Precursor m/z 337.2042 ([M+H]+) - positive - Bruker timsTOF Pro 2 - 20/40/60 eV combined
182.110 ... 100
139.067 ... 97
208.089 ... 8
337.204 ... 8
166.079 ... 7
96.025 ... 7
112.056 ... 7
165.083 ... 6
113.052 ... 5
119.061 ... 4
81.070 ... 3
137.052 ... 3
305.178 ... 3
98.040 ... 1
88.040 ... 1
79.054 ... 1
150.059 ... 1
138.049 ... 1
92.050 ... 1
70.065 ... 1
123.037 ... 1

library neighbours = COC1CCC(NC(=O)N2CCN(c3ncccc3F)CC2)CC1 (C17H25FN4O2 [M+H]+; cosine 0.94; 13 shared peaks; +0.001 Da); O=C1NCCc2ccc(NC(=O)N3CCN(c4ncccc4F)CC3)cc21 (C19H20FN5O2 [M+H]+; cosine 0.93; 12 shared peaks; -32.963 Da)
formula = C17H25FN4O2
precursor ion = C17H26FN4O2+
smiles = COC1CCCCC1NC(=O)N1CCN(c2ncccc2F)CC1
